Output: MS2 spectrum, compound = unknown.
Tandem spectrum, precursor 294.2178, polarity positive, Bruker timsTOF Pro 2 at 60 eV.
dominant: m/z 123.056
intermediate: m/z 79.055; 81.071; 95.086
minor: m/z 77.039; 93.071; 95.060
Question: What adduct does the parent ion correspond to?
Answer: [M+H]+
Question: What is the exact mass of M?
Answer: 293.2103
Question: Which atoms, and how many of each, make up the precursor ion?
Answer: C16H28N3O2+
Question: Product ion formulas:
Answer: 123.056 C6H7N2O+; 95.086 C7H11+; 81.071 C6H9+; 79.055 C6H7+
Question: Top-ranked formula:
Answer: C16H27N3O2
Question: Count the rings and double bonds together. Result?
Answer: 5
Question: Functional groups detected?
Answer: amide; alcohol; pyrazole
Question: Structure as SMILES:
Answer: Cc1[nH]nc(C(=O)NC(C(C)C)C2(CO)CCCC2)c1C
